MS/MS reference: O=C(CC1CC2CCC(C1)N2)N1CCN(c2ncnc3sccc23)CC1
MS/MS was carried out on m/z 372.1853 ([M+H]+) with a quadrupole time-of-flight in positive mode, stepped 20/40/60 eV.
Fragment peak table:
strong (>30%): 152.1079 221.0865 372.1864
medium (5-30%): 93.0710 109.0658 109.1022 124.1129 178.0442
weak (<5%): 81.0710
Ion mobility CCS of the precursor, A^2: 185.6
